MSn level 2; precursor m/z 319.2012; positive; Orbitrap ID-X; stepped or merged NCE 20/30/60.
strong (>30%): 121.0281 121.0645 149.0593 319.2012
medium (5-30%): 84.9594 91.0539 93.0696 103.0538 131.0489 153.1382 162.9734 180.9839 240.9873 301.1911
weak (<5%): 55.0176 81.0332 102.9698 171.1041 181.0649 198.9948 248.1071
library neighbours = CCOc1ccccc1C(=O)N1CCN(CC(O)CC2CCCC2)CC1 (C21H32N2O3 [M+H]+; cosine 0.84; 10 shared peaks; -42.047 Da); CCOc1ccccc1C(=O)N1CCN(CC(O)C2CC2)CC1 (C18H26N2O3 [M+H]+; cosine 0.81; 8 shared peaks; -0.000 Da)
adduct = [M+H]+
candidate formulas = C18H26N2O3 (-1.3 ppm), C13H26F4N2O2 (+2.8 ppm), C18H29ClF2 (+4.2 ppm); 10 CHNOPSFCl formulas within 5 ppm
formula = C18H26N2O3
fragments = 301.1911 C18H25N2O2+, 149.0593 C9H9O2+, 131.0489 C9H7O+, 121.0281 C7H5O2+, 93.0696 C7H9+
smiles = CC(C)(C)OC(=O)N1CCC(C(=O)NCc2ccccc2)CC1
name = N-BENZYL 1-BOC-PIPERIDINE-4-CARBOXAMIDE
